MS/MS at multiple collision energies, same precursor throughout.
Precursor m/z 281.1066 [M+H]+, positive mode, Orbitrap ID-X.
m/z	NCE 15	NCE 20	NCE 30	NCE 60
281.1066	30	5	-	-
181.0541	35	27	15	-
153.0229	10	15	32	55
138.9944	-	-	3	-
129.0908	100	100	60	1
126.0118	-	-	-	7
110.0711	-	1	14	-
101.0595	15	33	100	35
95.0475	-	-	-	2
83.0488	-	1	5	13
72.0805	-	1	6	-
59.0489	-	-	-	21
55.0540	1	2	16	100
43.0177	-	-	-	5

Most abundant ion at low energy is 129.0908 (C7H13O2+); at high energy it is 55.0540 (C4H7+).
What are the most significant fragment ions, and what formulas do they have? 181.0541 C7H9N4S+; 153.0229 C5H5N4S+; 129.0908 C7H13O2+; 101.0595 C5H9O2+; 83.0488 C5H7O+; 59.0489 C3H7O+; 55.0540 C4H7+
Neutral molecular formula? C12H16N4O2S
In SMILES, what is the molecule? CCOC(=O)CCC(C)Sc1nc2ncncc2[nH]1
